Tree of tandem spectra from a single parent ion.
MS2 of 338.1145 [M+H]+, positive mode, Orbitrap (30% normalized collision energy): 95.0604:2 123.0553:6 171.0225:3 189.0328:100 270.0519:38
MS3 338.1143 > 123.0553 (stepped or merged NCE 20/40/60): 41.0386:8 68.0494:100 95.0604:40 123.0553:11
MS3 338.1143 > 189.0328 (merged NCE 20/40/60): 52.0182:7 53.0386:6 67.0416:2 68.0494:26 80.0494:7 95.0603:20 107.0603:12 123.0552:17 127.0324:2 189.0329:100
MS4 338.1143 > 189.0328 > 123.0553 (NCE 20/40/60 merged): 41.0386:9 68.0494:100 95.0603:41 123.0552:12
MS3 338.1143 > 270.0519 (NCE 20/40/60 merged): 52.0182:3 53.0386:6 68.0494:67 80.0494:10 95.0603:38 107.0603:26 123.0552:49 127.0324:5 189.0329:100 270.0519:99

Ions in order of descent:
C13H19F3N3O2S+ -(C5H8)-> C8H11F3N3O2S+
Which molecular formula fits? C13H18F3N3O2S. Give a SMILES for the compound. FC(F)(F)CN(C1CCCC1)S(=O)(=O)c1cnc2n1CCC2.
